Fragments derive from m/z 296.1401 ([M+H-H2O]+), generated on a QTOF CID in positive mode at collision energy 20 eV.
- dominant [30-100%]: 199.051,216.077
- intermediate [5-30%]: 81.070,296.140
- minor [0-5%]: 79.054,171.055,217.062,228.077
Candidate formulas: C11H25Cl2N5O (-0.7 ppm), C17H19N3O3 (+2.4 ppm), C15H24NO4P (-2.9 ppm), C12H25F2N3S2 (-7.7 ppm), C14H23N3O3S (-8.4 ppm); 35 CHNOPSFCl formulas within 10 ppm. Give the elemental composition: C17H19N3O3. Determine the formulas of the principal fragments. 228.077 C12H10N3O2+, 216.077 C11H10N3O2+, 199.051 C11H7N2O2+, 171.055 C10H7N2O+, 81.070 C6H9+, 79.054 C6H7+. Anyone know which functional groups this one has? amide, alcohol, benzene ring. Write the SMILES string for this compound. c1nc(C(=O)NCC2(O)CCCC2)cnc1Oc1ccccc1.
